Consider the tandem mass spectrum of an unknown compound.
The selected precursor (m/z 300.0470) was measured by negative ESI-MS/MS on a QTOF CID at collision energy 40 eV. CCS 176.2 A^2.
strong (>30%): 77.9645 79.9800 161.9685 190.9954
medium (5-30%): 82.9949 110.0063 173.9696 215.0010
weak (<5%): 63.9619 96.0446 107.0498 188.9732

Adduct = [M-H]-
Neutral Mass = 301.0555
Precursor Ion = C11H14N3O3S2-
Fragments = 190.9954 C5H7N2O2S2-, 173.9696 C5H4NO2S2-, 161.9685 C4H4NO2S2-, 110.0063 C5H4NS-, 82.9949 C4H3S-, 79.9800 H2NO2S-, 77.9645 NO2S-, 63.9619 O2S-
Formula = C11H15N3O3S2
Rdbe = 6
Groups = secondary amine, sulfonamide, thiophene
Smiles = Cc1noc(C)c1CNCc1ccsc1S(N)(=O)=O
